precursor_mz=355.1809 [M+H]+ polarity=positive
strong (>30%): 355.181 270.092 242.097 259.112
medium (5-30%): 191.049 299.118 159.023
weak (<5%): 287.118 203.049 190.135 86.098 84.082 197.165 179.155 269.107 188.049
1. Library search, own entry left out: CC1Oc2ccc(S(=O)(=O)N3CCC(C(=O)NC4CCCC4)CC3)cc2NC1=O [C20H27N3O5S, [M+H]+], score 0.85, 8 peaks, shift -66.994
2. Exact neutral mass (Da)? 354.1726
3. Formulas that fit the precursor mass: C18H27ClF4 (-0.3 ppm), C16H26N4O3S (+3.0 ppm), C19H22F4N2 (+4.8 ppm), C9H20F6N8 (+6.0 ppm), C14H25F3N4OS (+9.9 ppm); 49 CHNOPSFCl formulas within 10 ppm
4. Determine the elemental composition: C16H26N4O3S
5. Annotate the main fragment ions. 299.118 C12H19N4O3S+, 287.118 C11H19N4O3S+, 270.092 C11H16N3O3S+, 259.112 C11H19N2O3S+, 242.097 C10H16N3O2S+
6. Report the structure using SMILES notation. CCC1CCN1C(=O)C1CCCN(S(=O)(=O)c2c(C)n[nH]c2C)C1
7. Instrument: Bruker timsTOF Pro 2
8. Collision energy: 20 eV
9. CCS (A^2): 181.8
